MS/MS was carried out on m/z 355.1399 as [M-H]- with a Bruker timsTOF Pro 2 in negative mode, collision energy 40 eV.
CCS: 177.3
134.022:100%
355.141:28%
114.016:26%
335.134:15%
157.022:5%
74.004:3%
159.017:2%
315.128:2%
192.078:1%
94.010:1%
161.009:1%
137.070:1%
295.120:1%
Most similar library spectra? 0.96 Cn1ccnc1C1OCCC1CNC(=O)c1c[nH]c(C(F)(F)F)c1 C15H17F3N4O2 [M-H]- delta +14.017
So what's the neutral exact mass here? 356.1460
Determine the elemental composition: C16H19F3N4O2
Any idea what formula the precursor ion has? C16H18F3N4O2-
Annotate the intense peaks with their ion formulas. 335.134 C16H17F2N4O2-; 134.022 C5H3F3N-; 114.016 C5H2F2N-
Rings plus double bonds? 8
Which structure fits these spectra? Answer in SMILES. CCn1ccnc1C1OCCC1CNC(=O)c1c[nH]c(C(F)(F)F)c1
